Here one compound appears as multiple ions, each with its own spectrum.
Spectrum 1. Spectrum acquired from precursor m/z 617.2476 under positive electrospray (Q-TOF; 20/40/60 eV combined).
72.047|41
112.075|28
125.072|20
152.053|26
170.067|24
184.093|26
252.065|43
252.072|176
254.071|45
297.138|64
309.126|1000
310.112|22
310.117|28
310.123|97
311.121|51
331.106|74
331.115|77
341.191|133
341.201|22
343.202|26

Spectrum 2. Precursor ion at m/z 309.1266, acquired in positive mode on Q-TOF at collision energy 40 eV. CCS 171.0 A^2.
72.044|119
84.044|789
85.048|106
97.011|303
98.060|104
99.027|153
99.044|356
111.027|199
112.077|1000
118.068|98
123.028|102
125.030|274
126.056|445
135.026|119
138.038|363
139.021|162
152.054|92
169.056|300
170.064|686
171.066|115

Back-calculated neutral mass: 308.1202 from 617.2476 as [2M+H]+; 308.1193 from 309.1266 as [M+H]+.
Q: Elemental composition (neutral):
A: C15H20N2O3S
Q: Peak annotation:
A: from the [M+H]+ precursor, 170.064 C8H12NOS+, 138.038 C7H8NS+, 126.056 C6H8NO2+, 112.077 C6H10NO+, 84.044 C4H6NO+
Q: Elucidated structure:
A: CCN1CC(C(=O)N2CCOC(c3cccs3)C2)CC1=O
